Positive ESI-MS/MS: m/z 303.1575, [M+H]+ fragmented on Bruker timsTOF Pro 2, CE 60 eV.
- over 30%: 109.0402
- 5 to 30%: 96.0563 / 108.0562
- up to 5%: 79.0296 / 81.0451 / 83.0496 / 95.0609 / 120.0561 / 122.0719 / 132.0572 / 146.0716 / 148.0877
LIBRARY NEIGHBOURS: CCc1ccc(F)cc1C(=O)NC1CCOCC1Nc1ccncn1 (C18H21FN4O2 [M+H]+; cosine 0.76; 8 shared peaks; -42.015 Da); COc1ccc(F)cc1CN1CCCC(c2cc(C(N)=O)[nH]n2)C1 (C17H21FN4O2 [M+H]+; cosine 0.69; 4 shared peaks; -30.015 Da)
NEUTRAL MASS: 302.1491
FORMULA: C14H18N6O2
PRECURSOR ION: C14H19N6O2+
FRAGMENTS: 109.0402 C5H5N2O+, 108.0562 C5H6N3+, 96.0563 C4H6N3+
RDBE: 9
SMILES: Cn1ccc(C(=O)NC2CCOCC2Nc2ccncn2)n1
NAME: 1-methyl-N-[(3S,4S)-3-[(pyrimidin-4-yl)amino]oxan-4-yl]-1H-pyrazole-3-carboxamide
